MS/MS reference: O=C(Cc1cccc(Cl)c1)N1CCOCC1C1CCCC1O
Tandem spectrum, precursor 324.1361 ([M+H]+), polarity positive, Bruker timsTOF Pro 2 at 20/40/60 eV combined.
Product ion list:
# above 30% of base peak
86.0602	125.0157	154.1231	306.1257
# 5-30%
72.0448	89.0389	172.1337	196.0526	238.0632	324.1366
# below 5%
91.0536	93.0700	99.0001
